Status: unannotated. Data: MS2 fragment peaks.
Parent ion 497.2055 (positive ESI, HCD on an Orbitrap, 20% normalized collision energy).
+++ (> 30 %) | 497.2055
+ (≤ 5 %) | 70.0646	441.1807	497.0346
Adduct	[M+H]+
Neutral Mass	496.1990
Precursor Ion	C25H30ClN6O3+
Fragments	441.1807 C22H26ClN6O2+
Formula	C25H29ClN6O3
Rdbe	14
Groups	amide, methoxy, tertiary amine, aniline nitrogen, benzene ring, piperazine, pyrimidine
Smiles	CCC(=O)Nc1cccc(Oc2nc(Nc3ccc(N4CCN(C)CC4)cc3OC)ncc2Cl)c1
